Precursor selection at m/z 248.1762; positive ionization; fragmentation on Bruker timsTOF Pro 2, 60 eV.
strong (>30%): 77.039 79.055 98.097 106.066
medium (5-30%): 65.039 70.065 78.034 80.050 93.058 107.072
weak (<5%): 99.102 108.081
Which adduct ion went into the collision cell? [M+H]+. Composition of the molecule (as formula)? C14H21N3O. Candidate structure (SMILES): Cc1ncccc1CN1CCCCC1(C)C(N)=O.
